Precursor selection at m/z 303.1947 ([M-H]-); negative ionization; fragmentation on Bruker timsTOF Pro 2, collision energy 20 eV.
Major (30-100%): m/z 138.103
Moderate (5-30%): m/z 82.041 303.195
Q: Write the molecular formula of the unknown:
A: C15H24N6O
Q: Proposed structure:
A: CC(C)Cn1nccc1NC(=O)Nc1ccnn1CC(C)C
